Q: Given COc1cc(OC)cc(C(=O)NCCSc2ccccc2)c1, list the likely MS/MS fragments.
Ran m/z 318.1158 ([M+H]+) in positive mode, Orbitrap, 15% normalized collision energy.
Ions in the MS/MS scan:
above 30% of base peak: 137.0418	165.0545 | 5-30%: 208.0968	318.1156
